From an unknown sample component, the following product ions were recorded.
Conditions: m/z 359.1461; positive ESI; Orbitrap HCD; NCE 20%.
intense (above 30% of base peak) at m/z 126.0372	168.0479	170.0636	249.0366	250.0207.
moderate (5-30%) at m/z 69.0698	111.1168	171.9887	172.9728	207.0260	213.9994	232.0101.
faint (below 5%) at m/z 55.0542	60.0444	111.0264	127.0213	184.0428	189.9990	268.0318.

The [M+H]+ assignment implies a neutral mass of 359.1461 - 1.0073 = 358.1388 Da.
We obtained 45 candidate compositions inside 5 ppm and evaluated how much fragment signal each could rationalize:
C14H20F2N6OS +0.2 ppm, 83%
C16H26N2O3S2 +0.9 ppm, 89%
C11H21F3N6O2S -2.9 ppm, 66%
The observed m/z 172.9728 matches C6H5O2S2+, which is contained in C16H26N2O3S2 and absent from C14H20F2N6OS.
In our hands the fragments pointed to C16H26N2O3S2: +0.9 ppm, RDBE 5.
Major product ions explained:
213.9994 C8H8NO2S2+, loss of C8H19NO
172.9728 C6H5O2S2+, loss of C10H22N2O
170.0636 C8H12NOS+, loss of C8H15NO2S
168.0479 C8H10NOS+, loss of C8H17NO2S
126.0372 C6H8NS+, loss of C10H19NO3S
111.1168 C8H15+, loss of C8H12N2O3S2
69.0698 C5H9+, loss of C11H18N2O3S2
Substructures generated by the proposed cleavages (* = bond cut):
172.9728 *CCc1ccc(S(*)(=O)=O)s1
170.0636 *c1ccc(CCNC(C)=O)s1
168.0479 *c1ccc(CCNC(C)=O)s1
126.0372 *NCCc1ccc(*)s1
Correct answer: CC(=O)NCCc1ccc(S(=O)(=O)NC2CCCCCCC2)s1 with formula C16H26N2O3S2
